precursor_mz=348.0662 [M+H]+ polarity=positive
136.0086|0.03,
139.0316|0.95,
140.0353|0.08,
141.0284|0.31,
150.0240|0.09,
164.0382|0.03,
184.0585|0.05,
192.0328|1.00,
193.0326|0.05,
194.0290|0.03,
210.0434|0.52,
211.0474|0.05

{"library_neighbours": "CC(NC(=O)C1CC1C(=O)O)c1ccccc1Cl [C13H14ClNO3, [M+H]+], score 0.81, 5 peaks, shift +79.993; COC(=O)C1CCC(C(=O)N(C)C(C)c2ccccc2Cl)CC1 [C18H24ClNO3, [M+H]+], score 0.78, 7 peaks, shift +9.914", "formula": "C14H18ClNO5S", "precursor_ion": "C14H19ClNO5S+", "smiles": "CC(c1ccc(Cl)cc1)N(C)C(=O)CS(=O)(=O)C(C)C(=O)O", "name": "2-({[1-(4-chlorophenyl)ethyl](methyl)carbamoyl}methanesulfonyl)propanoic acid", "instrument": "Bruker timsTOF Pro 2", "collision_energy": "20 eV", "ccs": "175.0"}
